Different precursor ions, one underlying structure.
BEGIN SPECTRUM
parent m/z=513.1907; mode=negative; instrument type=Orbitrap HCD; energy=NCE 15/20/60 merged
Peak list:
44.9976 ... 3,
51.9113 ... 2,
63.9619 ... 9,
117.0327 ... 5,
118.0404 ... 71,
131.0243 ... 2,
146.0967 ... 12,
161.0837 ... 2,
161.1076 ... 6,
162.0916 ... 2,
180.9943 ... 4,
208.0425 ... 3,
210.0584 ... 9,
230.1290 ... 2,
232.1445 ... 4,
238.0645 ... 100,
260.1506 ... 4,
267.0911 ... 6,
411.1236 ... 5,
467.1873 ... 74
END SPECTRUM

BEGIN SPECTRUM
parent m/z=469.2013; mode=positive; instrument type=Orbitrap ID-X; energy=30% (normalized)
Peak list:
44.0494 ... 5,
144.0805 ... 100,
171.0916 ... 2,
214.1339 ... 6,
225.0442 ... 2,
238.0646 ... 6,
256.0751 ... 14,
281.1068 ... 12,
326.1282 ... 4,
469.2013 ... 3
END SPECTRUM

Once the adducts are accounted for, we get 468.1925 from 513.1907 as [M+HCOO]-; 468.1940 from 469.2013 as [M+H]+.
Formula: C23H28N6O3S
Fragments: from the [M+H]+ precursor, 281.1068 C12H17N4O2S+, 238.0646 C10H12N3O2S+, 214.1339 C13H16N3+, 144.0805 C10H10N+, 44.0494 C2H6N+
Smiles: CCC(C)n1nnc2cc(S(=O)(=O)N(C)CC(=O)NCCc3c[nH]c4ccccc34)ccc21
